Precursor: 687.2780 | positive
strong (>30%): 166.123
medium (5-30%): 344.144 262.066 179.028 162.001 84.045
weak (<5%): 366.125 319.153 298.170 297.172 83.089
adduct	[2M+H]+
formula	C18H21N3O2S
groups	amide, lactam, pyridine, thiophene
smiles	O=C(NC1CC(=O)N(C2CCCCC2)C1)c1cnc2ccsc2c1
instrument	Bruker timsTOF Pro 2
collision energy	60 eV
ccs	259.4
